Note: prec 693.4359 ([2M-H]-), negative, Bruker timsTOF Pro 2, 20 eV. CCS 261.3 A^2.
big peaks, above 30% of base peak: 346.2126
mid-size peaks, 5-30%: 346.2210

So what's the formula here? C19H29N3O3. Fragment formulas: 346.2126 C19H28N3O3-.
